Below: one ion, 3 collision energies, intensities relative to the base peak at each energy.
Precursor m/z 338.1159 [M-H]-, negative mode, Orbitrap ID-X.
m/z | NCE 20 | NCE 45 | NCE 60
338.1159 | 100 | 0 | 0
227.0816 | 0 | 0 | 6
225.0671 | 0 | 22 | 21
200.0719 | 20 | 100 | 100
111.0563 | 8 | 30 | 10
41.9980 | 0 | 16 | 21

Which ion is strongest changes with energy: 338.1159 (C18H16N3O4-) at the low end, 200.0719 (C12H10NO2-) at the high end.
Anyone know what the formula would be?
C18H17N3O4
Proposed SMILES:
Cc1noc(NC(=O)c2c(O)c3cccc4c3n(c2=O)CCC4)c1C
